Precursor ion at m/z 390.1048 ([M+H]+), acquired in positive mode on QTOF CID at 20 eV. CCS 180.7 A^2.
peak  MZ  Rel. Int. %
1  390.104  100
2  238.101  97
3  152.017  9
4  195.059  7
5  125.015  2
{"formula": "C19H20ClN3O2S", "groups": "amide; benzene ring; piperazine; thiazole; aryl chloride", "name": "2-(2-chlorophenyl)-1-[4-(2-cyclopropyl-1,3-thiazole-4-carbonyl)piperazin-1-yl]ethan-1-one", "smiles": "O=C(Cc1ccccc1Cl)N1CCN(C(=O)c2csc(C3CC3)n2)CC1"}
